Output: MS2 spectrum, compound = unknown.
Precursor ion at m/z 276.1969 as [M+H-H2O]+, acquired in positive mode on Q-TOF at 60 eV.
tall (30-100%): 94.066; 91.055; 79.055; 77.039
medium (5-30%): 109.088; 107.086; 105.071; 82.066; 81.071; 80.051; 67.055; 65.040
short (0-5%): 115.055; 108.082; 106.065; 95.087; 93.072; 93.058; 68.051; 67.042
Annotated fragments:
94.066 C6H8N+, 91.055 C7H7+, 82.066 C5H8N+, 81.071 C6H9+, 80.051 C5H6N+, 79.055 C6H7+, 77.039 C6H5+, 67.055 C5H7+
Looking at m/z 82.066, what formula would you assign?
C5H8N+
Proposed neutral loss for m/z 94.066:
C11H18O2
Deduce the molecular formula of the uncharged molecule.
C17H27NO3
Degree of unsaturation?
5
Structure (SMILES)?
O=C(NCC(O)(C1CC1)C1CC1)C1CCOC2(CCC2)C1
